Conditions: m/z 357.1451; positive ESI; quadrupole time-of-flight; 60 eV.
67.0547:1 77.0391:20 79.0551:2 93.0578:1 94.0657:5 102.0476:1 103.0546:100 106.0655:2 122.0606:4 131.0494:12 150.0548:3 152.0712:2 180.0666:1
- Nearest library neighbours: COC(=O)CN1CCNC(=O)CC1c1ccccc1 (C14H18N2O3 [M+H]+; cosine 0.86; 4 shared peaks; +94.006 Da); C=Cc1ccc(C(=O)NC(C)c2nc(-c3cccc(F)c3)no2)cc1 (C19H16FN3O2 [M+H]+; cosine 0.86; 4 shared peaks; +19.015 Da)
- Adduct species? [M+H]+
- exact_mass_neutral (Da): 356.1372
- Which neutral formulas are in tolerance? C19H20N2O5 (+1.7 ppm), C20H21FN2OS (+5.5 ppm), C11H22ClF5N4O (-6.8 ppm), C9H21ClF4N6O2 (+7.7 ppm); 82 CHNOPSFCl formulas within 10 ppm
- Provide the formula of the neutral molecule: C19H20N2O5
- Which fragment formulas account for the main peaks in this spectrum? 131.0494 C9H7O+, 122.0606 C7H8NO+, 103.0546 C8H7+, 94.0657 C6H8N+, 77.0391 C6H5+
- Structural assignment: O=C(NC1(c2ccc3c(c2)OCO3)CC1)c1coc(C2CCOCC2)n1
- Which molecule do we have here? N-[1-(1,3-dioxaindan-5-yl)cyclopropyl]-2-(oxan-4-yl)-1,3-oxazole-4-carboxamide
